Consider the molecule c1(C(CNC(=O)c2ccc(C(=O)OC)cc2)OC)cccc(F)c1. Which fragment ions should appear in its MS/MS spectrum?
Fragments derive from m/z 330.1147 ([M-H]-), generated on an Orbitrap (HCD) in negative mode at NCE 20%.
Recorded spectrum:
        mz    Abund %      label
   137.040         14
   178.052          6
   298.089         37 C17H13FNO3-
   330.115        100 C18H17FNO4-
